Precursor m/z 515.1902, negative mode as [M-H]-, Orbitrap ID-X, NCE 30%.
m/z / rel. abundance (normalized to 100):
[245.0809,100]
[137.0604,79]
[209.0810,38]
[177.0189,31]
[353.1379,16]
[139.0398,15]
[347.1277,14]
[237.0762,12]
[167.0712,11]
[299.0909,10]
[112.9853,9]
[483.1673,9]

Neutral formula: C27H32O10. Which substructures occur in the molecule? ester; lactone; ketone; alcohol; methoxy; furan; epoxide. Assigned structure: COC(=O)C(O)C1C2(C)CC3(O)C(C(=O)C2O)C24OC25CC(=O)OC(c2ccoc2)C5(C)CCC4C13C. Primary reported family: Meliaceae.
